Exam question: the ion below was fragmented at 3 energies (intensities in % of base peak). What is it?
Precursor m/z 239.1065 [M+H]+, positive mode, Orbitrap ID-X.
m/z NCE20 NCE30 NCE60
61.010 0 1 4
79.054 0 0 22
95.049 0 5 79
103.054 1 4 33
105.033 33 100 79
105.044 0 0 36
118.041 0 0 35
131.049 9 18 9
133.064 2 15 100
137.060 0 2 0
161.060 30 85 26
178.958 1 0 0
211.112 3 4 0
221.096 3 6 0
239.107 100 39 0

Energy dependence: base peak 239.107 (C16H15O2+) at low CE -> 133.064 (C9H9O+) at high CE.
fragments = 161.060 C10H9O2+, 133.064 C9H9O+, 131.049 C9H7O+, 118.041 C8H6O+, 105.033 C7H5O+, 103.054 C8H7+, 95.049 C6H7O+, 79.054 C6H7+
formula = C16H14O2
class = Linear 1,3-diarylpropanoids
name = 4-Methoxychalcone
smiles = COc1ccc(C=CC(=O)c2ccccc2)cc1
